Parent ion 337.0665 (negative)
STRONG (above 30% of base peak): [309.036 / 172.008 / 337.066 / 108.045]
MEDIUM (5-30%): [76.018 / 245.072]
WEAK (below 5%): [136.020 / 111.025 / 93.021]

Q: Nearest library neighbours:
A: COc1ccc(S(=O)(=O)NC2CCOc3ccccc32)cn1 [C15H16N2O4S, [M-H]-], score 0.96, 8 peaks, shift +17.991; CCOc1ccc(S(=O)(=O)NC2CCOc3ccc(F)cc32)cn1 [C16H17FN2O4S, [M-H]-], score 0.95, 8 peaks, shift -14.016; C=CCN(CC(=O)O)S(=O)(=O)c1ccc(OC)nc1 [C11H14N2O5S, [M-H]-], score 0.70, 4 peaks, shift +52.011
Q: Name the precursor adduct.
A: [M-H]-
Q: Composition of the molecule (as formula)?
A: C15H15FN2O4S
Q: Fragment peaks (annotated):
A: 309.036 C13H10FN2O4S-; 172.008 C6H6NO3S-; 136.020 C7H3FNO-; 108.045 C6H6NO-; 76.018 C5H2N-
Q: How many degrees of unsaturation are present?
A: 9
Q: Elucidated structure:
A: COc1ccc(S(=O)(=O)NC2CCOc3ccc(F)cc32)cn1
Q: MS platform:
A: Bruker timsTOF Pro 2
Q: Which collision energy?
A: 20/40/60 eV combined
Q: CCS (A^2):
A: 185.5
